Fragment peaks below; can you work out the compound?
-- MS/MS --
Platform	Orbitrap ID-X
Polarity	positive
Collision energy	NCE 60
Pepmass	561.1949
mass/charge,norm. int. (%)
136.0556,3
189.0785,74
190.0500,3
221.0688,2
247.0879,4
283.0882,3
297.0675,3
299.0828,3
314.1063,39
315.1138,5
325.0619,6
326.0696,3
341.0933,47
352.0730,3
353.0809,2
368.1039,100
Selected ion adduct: [M+H]+. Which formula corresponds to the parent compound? C30H26F2N4O5. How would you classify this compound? Benzene and substituted derivatives / Anilides. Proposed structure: CCOc1cn(-c2ccc(F)cc2C)nc1C(=O)Nc1ccc(Oc2ccnc3cc(OC)c(OC)cc23)c(F)c1.
